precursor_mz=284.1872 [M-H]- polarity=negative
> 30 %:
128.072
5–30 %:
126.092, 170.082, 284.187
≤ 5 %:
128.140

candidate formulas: C15H27NO4 (+1.6 ppm), C8H24FN7O3 (+7.0 ppm), C15H28ClN3 (-9.5 ppm); 6 CHNOPSFCl formulas within 10 ppm
formula: C15H27NO4
fragments: 170.082 C8H12NO3-, 128.072 C6H10NO2-, 126.092 C7H12NO-
smiles: CCCC(O)(CCC)CC(=O)N1CCCCC1C(=O)O
instrument: Bruker timsTOF Pro 2
collision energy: 20 eV
ccs: 172.1
